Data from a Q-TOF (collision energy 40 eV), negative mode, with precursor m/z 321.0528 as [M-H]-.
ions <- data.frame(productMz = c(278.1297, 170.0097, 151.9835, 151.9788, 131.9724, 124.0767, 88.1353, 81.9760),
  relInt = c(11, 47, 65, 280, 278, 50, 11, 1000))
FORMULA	C12H13F3N2O3S
FRAGMENTS	151.9788 C4HF3NS-; 131.9724 C4F2NS-; 81.9760 C3NS-
SMILES	C1C(C(=O)O)C1C(=O)NC(CC)c1nc(C(F)(F)F)cs1
